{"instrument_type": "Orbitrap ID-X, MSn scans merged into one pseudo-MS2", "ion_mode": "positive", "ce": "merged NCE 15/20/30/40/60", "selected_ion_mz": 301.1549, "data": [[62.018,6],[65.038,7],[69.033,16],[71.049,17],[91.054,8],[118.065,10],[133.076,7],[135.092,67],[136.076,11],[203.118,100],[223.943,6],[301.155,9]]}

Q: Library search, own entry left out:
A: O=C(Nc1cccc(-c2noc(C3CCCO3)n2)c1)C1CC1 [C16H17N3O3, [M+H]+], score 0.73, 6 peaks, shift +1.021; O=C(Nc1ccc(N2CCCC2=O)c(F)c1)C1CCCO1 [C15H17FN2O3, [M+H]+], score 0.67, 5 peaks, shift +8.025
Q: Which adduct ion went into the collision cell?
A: [M+H]+
Q: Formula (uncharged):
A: C17H20N2O3
Q: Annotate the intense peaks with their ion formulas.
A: 203.118 C12H15N2O+, 135.092 C8H11N2+, 133.076 C8H9N2+, 118.065 C8H8N+, 91.054 C7H7+, 71.049 C4H7O+, 69.033 C4H5O+, 65.038 C5H5+
Q: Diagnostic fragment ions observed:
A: 91.054 = benzyl/tropylium
Q: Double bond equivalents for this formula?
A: 9
Q: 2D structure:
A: O=C(C1CCCO1)N1CCc2ccc(NC(=O)C3CC3)cc21
